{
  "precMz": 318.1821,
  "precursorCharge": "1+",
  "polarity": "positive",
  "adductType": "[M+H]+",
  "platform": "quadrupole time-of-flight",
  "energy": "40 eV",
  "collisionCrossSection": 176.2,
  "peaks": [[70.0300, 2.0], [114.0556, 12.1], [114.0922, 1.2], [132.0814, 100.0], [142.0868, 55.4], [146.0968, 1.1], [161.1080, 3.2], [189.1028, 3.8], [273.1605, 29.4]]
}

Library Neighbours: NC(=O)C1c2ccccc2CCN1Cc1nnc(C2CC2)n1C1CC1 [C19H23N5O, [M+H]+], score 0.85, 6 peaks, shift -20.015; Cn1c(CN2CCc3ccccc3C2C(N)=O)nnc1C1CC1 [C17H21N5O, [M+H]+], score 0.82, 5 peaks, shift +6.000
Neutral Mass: 317.1739
Candidate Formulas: C12H26F3N3OS (-0.1 ppm), C8H25FN7O3P (+2.4 ppm), C17H23N3O3 (+2.8 ppm), C12H24ClN7O (+5.5 ppm); 23 CHNOPSFCl formulas within 10 ppm
Formula: C17H23N3O3
Neutral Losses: CH3NO (formamide (or NH3 + CO)) to 273.1605
Name: 2-[3-(morpholin-4-yl)-3-oxopropyl]-1,2,3,4-tetrahydroisoquinoline-1-carboxamide
Smiles: C1Cc2ccccc2C(C(N)=O)N1CCC(=O)N1CCOCC1
